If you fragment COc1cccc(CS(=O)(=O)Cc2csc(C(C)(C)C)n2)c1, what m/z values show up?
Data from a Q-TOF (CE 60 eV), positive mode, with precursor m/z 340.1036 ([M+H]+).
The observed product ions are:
BEGIN PEAKS
* 155.0771=39 C8H13NS+
* 140.0532=47 C7H10NS+
* 121.0650=100 C8H9O+
* 99.0140=15 C4H5NS+
* 98.0063=32 C4H4NS+
* 91.0548=92 C7H7+
* 78.0469=19 C6H6+
* 77.0392=21 C6H5+
END PEAKS
